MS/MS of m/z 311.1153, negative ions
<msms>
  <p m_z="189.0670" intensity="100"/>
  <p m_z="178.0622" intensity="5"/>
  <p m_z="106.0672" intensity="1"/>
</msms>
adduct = [M-H]-
formula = C16H16N4O3
groups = amide, nitrile, benzene ring, pyrimidine
smiles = CCn1cc(C#N)c(=O)n(CC(=O)Nc2ccc(C)cc2)c1=O
instrument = Bruker timsTOF Pro 2
collision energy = 20/40/60 eV combined
ccs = 183.6
